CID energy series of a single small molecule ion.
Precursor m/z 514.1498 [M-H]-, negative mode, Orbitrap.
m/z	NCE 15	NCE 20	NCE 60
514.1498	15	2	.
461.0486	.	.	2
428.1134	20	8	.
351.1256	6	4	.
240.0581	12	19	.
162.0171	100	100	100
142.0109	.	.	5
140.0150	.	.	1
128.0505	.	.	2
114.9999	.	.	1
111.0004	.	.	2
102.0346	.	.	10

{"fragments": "162.0171 C6H3F3NO-", "formula": "C27H25ClF3N3O2", "class": "Phenylpropanoids and polyketides / Stilbenes", "smiles": "CC(NC(=O)C(C)(C)Oc1ccc(C(F)(F)F)cn1)C(Cc1ccc(Cl)cc1)c1cccc(C#N)c1"}
